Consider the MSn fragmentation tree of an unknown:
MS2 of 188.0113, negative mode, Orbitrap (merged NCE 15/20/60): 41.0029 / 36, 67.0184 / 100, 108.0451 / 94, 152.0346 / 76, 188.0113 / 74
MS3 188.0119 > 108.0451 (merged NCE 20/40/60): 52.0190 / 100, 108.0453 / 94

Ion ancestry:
C7H7ClNO3- -(CHClO2)-> C6H6NO-
ADDUCT	[M-H]-
FORMULA	C7H8ClNO3
SMILES	Cc1noc(Cl)c1CCC(=O)O
NAME	3-(5-chloro-3-methyl-1,2-oxazol-4-yl)propanoic acid
